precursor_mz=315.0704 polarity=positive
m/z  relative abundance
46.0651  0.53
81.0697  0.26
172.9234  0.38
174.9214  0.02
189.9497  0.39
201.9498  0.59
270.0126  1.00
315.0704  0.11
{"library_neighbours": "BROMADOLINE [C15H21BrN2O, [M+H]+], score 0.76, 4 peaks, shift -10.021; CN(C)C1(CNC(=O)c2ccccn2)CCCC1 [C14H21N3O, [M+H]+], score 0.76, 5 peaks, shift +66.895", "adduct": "[M+H]+", "formula": "C13H19BrN2O2", "fragments": "270.0126 C11H13BrNO2+, 201.9498 C6H5BrNO2+, 46.0651 C2H8N+", "smiles": "CN(C)C1(CNC(=O)c2ccc(Br)o2)CCCC1", "instrument": "Orbitrap ID-X", "collision_energy": "NCE 30"}
